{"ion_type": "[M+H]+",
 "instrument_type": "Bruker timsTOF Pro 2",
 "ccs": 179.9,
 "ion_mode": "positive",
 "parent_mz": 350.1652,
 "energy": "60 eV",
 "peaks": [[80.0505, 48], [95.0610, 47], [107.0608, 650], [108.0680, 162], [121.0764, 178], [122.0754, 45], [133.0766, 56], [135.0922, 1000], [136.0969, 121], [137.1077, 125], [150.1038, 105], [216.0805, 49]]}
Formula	C16H23N5O2S
Smiles	Cn1nc2c(c1S(=O)(=O)NCc1cnn3c1CCCC3)CCCC2
